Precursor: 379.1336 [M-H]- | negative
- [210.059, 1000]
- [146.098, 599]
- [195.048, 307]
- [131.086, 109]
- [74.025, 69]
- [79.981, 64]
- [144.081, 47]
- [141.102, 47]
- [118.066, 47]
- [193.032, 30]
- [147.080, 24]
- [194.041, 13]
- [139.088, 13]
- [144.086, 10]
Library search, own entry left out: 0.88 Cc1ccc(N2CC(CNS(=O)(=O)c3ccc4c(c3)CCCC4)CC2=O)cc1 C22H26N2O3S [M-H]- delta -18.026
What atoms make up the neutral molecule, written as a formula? C18H24N2O5S
Structure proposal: C1CCc2ccc(S(=O)(=O)N3CCC(C(=O)NCC(=O)O)CC3)cc2C1
Which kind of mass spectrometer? Bruker timsTOF Pro 2
Collision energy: 60 eV
Collision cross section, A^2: 181.7
